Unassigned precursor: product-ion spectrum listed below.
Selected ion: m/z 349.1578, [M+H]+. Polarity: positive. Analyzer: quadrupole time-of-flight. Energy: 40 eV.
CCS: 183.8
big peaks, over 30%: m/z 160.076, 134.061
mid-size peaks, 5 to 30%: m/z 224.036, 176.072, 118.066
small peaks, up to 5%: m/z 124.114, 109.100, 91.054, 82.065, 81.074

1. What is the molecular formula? C18H24N2O3S
2. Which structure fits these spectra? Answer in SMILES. CC(=O)N1CCc2cc(S(=O)(=O)NCCC3=CCCCC3)ccc21
